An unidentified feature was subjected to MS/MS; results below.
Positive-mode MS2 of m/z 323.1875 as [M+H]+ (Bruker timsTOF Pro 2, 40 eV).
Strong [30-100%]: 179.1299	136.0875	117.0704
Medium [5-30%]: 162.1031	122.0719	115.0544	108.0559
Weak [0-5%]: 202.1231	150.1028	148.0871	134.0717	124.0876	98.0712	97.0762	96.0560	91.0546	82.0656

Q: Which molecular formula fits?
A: C19H22N4O
Q: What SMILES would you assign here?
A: O=C(C1CCc2ccccc21)N1CCCN(c2cccnn2)CC1
Q: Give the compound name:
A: 1-(2,3-dihydro-1H-indene-1-carbonyl)-4-(pyridazin-3-yl)-1,4-diazepane
